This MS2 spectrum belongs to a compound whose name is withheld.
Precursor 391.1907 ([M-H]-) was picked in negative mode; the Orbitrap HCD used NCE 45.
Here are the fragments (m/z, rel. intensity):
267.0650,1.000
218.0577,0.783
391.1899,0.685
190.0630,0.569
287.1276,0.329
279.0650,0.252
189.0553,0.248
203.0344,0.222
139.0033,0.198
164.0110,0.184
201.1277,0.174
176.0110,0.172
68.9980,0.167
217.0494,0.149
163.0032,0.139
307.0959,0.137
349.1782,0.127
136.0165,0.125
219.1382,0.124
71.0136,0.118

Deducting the [M-H]- adduct from the precursor gives 391.1907 + 1.0073 = 392.1980 Da.
Candidates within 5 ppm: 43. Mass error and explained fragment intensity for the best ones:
C15H26F2N6O4 -1.0 ppm, 88%
C23H30F2OS -1.4 ppm, 92%
C25H28O4 -2.0 ppm, 98%
C18H28N6O2S -3.7 ppm, 88%
Annotation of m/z 68.9980 as C3HO2- requires C25H28O4; C23H30F2OS cannot supply it.
Result: C25H28O4 explains the most MS/MS signal at -2.0 ppm, RDBE 12.
Top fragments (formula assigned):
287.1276 C17H19O4-, loss of C8H8
267.0650 C16H11O4-, loss of C9H16
218.0577 C12H10O4-, loss of C13H17
203.0344 C11H7O4-, loss of C14H20
201.1277 C14H17O-, loss of C11H10O3
190.0630 C11H10O3-, loss of C14H17O
189.0553 C11H9O3-, loss of C14H18O
176.0110 C9H4O4-, loss of C16H23
164.0110 C8H4O4-, loss of C17H23
Predicted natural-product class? Shikimates and Phenylpropanoids / Flavonoids / Flavanones
Top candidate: 8-[(2E)-3,7-dimethylocta-2,6-dienyl]-5,7-dihydroxy-2-phenyl-2,3-dihydrochromen-4-one, C25H28O4, SMILES CC(C)=CCCC(C)=CCc1c(O)cc(O)c2c1OC(c1ccccc1)CC2=O
